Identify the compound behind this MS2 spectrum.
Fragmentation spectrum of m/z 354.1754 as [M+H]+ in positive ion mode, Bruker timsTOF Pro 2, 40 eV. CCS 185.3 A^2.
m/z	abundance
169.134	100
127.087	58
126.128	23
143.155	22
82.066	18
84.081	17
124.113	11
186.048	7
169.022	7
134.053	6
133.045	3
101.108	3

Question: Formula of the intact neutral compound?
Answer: C18H25ClFN3O
Question: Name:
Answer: 3-[2-(2-chloro-6-fluorophenyl)cyclopropyl]-1-{[1-(propan-2-yl)pyrrolidin-3-yl]methyl}urea
Question: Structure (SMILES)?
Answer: CC(C)N1CCC(CNC(=O)NC2CC2c2c(F)cccc2Cl)C1
